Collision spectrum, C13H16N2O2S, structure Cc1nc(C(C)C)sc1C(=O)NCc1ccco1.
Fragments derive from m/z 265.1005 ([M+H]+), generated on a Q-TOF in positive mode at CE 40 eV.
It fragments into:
(185.0748 100%) C8H13N2OS+; (127.0457 65%) C6H9NS+; (168.0485 49%) C8H10NOS+; (142.0690 46%) C7H12NS+; (81.0336 41%) C5H5O+; (126.0377 27%) C6H8NS+; (170.0508 25%) C7H10N2OS+; (70.9951 11%)
